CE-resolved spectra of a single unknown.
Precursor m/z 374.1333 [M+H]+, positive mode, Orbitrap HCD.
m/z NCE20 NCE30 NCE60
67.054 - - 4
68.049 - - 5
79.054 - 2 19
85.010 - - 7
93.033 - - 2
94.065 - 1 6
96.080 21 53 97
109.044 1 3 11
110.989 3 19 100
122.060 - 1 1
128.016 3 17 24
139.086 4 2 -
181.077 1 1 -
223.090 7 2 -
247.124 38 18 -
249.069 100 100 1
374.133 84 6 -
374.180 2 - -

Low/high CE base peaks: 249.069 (C12H13N2O2S+) / 110.989 (C5H3OS+).
Fragments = 249.069 C12H13N2O2S+, 247.124 C14H16FN2O+, 128.016 C5H6NOS+, 110.989 C5H3OS+, 109.044 C7H6F+, 96.080 C6H10N+, 79.054 C6H7+
Formula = C19H20FN3O2S
Smiles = O=C(NC1CC2CC1N(C(=O)NCc1cccc(F)c1)C2)c1cccs1
Name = N-[(3-FLUOROPHENYL)METHYL]-6-(THIOPHENE-2-AMIDO)-2-AZABICYCLO[2.2.1]HEPTANE-2-CARBOXAMIDE
